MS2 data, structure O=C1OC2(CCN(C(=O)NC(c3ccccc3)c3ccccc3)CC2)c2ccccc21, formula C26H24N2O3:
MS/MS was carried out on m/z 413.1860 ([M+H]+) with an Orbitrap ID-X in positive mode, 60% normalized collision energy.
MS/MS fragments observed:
> 30 %:
167.0855
5–30 %:
165.0699; 152.0620; 166.0778
